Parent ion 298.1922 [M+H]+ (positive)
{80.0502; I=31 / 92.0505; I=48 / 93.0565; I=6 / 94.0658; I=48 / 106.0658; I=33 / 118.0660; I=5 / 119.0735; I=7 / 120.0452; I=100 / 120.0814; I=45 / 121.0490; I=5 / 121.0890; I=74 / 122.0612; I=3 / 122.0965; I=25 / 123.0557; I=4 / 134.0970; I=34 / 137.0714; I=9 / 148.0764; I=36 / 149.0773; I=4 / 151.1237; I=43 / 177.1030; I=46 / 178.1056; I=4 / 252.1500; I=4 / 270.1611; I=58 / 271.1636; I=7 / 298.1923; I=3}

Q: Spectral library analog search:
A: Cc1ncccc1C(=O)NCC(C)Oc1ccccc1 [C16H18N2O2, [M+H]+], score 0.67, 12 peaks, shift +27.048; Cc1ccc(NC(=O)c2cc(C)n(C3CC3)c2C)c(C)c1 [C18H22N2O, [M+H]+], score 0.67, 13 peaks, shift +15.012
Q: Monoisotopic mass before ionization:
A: 297.1841
Q: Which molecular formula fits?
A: C18H23N3O
Q: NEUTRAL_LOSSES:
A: C2H4 (ethylene) to 270.1611
Q: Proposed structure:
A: CC(C)(CNC(=O)c1cc[nH]c1C1CCC1)c1cccnc1
Q: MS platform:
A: Bruker timsTOF Pro 2
Q: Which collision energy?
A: 40 eV
Q: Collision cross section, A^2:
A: 175.1
